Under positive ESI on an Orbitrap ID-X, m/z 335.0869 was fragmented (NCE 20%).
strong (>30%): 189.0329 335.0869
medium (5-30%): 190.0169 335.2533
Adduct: [M+H]+
Formula: C13H16F2N2O4S
Smiles: C1(C(=O)NS(=O)(=O)c2ccc(OC)nc2)CCC(F)(F)CC1
